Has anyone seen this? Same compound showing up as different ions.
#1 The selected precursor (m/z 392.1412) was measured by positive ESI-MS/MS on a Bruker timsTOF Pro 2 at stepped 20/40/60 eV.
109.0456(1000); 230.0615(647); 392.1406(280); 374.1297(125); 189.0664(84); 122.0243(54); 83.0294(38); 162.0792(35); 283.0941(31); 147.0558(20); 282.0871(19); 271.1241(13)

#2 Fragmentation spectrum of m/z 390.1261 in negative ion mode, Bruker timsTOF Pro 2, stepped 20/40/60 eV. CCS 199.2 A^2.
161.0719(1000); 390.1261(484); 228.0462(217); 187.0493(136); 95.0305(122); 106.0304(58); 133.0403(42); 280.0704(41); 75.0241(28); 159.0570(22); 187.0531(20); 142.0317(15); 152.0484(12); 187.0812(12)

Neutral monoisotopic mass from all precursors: 391.1339 from 392.1412 as [M+H]+, 391.1334 from 390.1261 as [M-H]-.
{"formula": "C22H18FN3O3", "fragments": "from the [M+H]+ precursor, 374.1297 C22H17FN3O2+, 230.0615 C13H9FNO2+, 189.0664 C10H9N2O2+, 162.0792 C9H10N2O+, 109.0456 C7H6F+", "smiles": "c12ccc(NC(=O)c3cccnc3OCc3ccccc3F)cc1CCC(=O)N2"}
